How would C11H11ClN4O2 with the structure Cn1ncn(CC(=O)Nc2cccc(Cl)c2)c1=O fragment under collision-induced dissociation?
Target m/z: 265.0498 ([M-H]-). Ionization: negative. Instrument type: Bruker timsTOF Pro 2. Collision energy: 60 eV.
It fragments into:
High, above 30% of base peak: 98.0350,126.0124
Mid, 5-30%: 83.0123,90.0341,151.0060
